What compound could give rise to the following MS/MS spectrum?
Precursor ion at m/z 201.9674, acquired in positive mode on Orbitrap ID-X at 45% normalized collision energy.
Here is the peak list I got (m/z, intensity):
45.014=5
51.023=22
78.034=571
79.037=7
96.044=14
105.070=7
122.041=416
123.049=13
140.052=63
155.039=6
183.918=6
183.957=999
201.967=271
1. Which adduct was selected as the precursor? [M+H]+
2. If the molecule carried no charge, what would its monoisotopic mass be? 200.9597
3. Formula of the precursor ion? C5H6BBrNO2+
4. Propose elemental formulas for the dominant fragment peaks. 183.957 C5H4BBrNO+, 122.041 C5H5BNO2+, 78.034 C5H4N+
5. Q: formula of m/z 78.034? C5H4N+
6. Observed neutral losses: H2O (water) to 183.957; BrH (hydrogen bromide) to 122.041
7. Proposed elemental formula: C5H5BBrNO2
8. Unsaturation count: 4
9. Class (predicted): Organoheterocyclic compounds > Pyridines and derivatives > Halopyridines
10. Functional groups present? pyridine; aryl bromide
11. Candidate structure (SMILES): OB(O)c1ccc(Br)nc1
